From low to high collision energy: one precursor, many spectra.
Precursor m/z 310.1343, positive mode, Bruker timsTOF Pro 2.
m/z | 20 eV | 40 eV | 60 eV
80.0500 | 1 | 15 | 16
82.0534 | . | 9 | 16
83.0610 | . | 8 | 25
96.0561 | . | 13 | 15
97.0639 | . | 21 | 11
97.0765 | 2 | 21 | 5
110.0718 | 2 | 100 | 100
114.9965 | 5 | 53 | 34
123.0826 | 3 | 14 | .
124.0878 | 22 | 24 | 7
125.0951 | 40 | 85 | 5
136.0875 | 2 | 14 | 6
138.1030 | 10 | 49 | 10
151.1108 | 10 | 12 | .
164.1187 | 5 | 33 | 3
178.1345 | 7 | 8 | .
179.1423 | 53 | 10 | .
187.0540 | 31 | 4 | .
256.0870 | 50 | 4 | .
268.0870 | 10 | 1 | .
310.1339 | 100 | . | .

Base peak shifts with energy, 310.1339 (C13H20N5O2S+) first, then 110.0718 (C5H8N3+) at the top of the ramp.
{"adduct": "[M+H]+", "formula": "C13H19N5O2S", "name": "1-cyclobutyl-N-[3-(propan-2-yl)-1H-pyrazol-4-yl]-1H-pyrazole-5-sulfonamide", "smiles": "CC(C)c1n[nH]cc1NS(=O)(=O)c1ccnn1C1CCC1"}
